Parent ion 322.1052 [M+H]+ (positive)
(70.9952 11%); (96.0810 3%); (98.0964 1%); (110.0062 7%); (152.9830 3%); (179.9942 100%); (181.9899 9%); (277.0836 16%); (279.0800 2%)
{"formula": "C15H19N3OS2", "smiles": "CC1(C(N)=O)CCCCN1Cc1csc(-c2ccsc2)n1", "instrument": "Bruker timsTOF Pro 2", "collision_energy": "40 eV", "ccs": "172.9"}
